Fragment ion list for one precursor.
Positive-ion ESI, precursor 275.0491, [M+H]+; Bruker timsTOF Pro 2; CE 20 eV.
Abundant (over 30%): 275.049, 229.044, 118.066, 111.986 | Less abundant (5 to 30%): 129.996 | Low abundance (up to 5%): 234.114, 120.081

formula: C13H10N2O3S
groups: carboxylic acid; amide; benzene ring; thiazole
smiles: O=C(O)C1CN(C(=O)c2cscn2)c2ccccc21
name: 1-(1,3-thiazole-4-carbonyl)-2,3-dihydro-1H-indole-3-carboxylic acid
